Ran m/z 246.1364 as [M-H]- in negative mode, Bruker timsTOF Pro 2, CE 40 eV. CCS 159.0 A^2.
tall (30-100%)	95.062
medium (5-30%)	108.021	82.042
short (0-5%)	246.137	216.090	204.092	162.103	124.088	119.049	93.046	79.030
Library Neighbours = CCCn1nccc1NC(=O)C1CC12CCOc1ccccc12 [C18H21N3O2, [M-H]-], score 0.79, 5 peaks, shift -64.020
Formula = C12H17N5O
Precursor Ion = C12H16N5O-
Fragments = 108.021 C4H2N3O-, 95.062 C5H7N2-, 82.042 C3H4N3-, 79.030 C4H3N2-
Smiles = CCCn1nccc1NC(=O)c1n[nH]c(C)c1C
Name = 4,5-dimethyl-N-(1-propyl-1H-pyrazol-5-yl)-1H-pyrazole-3-carboxamide
